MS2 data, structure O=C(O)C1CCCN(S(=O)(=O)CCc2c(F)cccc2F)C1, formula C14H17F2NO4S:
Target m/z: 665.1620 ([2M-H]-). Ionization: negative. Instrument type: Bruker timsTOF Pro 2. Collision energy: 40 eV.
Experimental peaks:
mz_values = [128.072, 130.033, 148.044, 204.119, 332.077]
intensity_values = [61, 2, 35, 2, 100]
CCS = 227.7
